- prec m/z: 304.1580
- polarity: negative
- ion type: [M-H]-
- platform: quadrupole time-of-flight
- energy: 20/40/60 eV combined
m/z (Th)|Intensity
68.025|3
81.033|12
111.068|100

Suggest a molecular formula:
C15H20FN5O
Annotated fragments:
111.068 C4H7N4-; 68.025 C2H2N3-
Best-matching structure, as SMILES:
Cc1cc(C(C)NC(=O)N(C)Cc2nnc[nH]2)cc(C)c1F
Structure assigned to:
1-[1-(4-fluoro-3,5-dimethylphenyl)ethyl]-3-methyl-3-[(4H-1,2,4-triazol-3-yl)methyl]urea
